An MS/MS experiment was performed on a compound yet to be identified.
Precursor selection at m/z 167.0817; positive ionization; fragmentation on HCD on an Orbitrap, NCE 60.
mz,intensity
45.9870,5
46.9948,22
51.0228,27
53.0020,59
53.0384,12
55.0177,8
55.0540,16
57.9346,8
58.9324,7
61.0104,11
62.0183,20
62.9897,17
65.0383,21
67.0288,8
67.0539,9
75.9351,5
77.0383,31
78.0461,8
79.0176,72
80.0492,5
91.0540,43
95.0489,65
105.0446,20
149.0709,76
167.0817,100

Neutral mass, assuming [M+H]+: 167.0817 - 1.0073 = 166.0744 Da.
If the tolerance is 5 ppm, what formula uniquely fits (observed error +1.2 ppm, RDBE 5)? C8H10N2O2
Formulas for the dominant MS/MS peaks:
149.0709 C8H9N2O+, loss of water (H2O)
105.0446 C6H5N2+, loss of C2H6O2
67.0288 C3H3N2+, loss of C5H8O2
55.0540 C4H7+, loss of C4H4N2O2
53.0384 C4H5+, loss of C4H6N2O2
These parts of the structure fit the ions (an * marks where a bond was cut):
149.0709 *C(=O)c1cc2n(n1)CCCC2
55.0540 *CCCC*
53.0384 *CCCC*
Structure: c12cc(C(=O)O)nn1CCCC2 (C8H10N2O2).
